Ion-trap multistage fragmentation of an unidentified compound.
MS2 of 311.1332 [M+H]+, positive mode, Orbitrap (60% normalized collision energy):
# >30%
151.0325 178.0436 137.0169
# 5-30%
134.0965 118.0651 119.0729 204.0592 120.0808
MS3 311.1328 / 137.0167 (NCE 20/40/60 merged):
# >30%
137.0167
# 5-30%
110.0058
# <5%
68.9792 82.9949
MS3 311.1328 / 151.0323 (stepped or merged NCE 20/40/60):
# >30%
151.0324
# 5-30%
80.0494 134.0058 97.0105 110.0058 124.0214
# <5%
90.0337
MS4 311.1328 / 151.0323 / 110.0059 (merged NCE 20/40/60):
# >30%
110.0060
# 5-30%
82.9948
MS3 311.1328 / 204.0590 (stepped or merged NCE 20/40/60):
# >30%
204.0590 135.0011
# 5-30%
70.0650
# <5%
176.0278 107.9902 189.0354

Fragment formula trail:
C17H19N4S+, minus C11H14N2 gives C6H5N2S+
C17H19N4S+, minus C7H9N gives C10H10N3S+
{"formula": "C17H18N4S", "smiles": "Cc1cccc(N2CCN(c3ncnc4ccsc34)CC2)c1"}
